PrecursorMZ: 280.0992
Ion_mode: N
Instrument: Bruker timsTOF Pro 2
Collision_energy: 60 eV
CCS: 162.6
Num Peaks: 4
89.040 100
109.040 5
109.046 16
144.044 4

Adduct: [M-H]-
Neutral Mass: 281.1063
Fragments: 144.044 C9H6NO-; 109.046 C7H6F-; 89.040 C7H5-
Formula: C14H16FNO4
Groups: carboxylic acid; amide; benzene ring; morpholine; aryl fluoride
Smiles: Cc1ccc(F)c(C(=O)N2CCOC(C)(C(=O)O)C2)c1
